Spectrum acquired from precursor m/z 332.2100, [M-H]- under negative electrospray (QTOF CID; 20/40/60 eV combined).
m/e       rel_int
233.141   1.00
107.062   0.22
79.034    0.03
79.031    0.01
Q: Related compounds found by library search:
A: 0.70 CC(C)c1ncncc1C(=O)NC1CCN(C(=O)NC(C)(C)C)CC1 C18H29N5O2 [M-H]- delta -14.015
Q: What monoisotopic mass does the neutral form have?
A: 333.2165
Q: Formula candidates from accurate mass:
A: C17H27N5O2 (+2.4 ppm), C17H35NOS2 (+3.8 ppm), C14H31N5O2S (-7.7 ppm), C22H27N3 (-9.7 ppm); 13 CHNOPSFCl formulas within 10 ppm
Q: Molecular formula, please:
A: C17H27N5O2
Q: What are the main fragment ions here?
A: 233.141 C12H17N4O-; 107.062 C6H7N2-
Q: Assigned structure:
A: CCc1ncncc1C(=O)NC1CCN(C(=O)NC(C)(C)C)CC1
